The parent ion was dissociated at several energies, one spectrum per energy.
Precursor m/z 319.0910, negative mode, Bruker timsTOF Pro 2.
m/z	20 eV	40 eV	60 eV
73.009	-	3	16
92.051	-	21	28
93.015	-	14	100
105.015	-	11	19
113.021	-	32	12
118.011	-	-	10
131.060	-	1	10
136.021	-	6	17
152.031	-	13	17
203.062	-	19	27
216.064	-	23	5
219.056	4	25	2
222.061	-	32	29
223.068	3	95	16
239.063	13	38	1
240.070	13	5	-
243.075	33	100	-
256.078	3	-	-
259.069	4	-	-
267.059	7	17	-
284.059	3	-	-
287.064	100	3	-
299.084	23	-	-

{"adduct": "[M-H]-", "formula": "C16H14F2N2O3", "smiles": "COC(=O)C(NC(=O)c1cncc(C)c1)c1ccc(F)cc1F"}
